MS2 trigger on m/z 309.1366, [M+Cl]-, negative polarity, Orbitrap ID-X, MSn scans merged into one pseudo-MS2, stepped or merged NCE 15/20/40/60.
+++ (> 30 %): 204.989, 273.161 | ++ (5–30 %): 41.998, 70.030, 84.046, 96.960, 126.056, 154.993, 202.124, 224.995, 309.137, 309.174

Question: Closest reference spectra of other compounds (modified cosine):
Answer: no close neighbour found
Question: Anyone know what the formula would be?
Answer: C16H22N2O2
Question: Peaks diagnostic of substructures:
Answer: 41.998 = cyanate
Question: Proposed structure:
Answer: C1(=O)CCC(C)(C(=O)Nc2ccc(C)c(CC)c2)CN1
